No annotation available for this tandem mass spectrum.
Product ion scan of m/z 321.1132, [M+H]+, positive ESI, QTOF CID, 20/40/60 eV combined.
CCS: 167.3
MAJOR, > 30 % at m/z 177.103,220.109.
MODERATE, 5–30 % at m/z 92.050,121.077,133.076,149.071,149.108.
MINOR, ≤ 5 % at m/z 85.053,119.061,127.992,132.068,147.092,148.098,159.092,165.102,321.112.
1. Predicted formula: C13H16N6O2S
2. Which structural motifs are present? aniline nitrogen; urea; pyridine; morpholine
3. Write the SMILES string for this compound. O=C(NCc1cccnc1N1CCOCC1)Nc1nncs1
4. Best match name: 1-{[2-(morpholin-4-yl)pyridin-3-yl]methyl}-3-(1,3,4-thiadiazol-2-yl)urea
